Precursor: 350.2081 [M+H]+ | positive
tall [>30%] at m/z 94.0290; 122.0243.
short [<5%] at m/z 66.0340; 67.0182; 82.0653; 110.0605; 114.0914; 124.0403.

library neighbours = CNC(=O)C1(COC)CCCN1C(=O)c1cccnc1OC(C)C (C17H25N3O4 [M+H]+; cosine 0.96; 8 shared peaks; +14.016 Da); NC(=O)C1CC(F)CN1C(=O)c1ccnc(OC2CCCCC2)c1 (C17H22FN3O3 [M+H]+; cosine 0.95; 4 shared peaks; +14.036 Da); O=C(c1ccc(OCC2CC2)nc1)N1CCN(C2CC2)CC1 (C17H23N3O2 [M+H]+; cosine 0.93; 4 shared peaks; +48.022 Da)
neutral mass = 349.2002
formula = C18H27N3O4
groups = amide; methoxy; pyridine; pyrrolidine
smiles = CNC(=O)C1(COC)CCCN1C(=O)c1cccnc1OCC(C)C
instrument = Bruker timsTOF Pro 2
collision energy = 60 eV
ccs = 180.4
